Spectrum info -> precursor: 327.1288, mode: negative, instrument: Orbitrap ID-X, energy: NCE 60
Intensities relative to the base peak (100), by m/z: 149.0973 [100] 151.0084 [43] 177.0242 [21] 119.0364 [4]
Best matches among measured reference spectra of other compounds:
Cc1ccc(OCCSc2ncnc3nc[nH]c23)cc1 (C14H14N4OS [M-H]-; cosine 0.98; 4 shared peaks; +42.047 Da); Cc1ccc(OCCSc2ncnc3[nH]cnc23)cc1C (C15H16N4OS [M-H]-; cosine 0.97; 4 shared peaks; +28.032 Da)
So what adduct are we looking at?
[M-H]-
What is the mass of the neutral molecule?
328.1358
Molecular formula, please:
C17H20N4OS
Please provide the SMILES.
Cc1ccc(C(C)C)c(OCCSc2ncnc3nc[nH]c23)c1
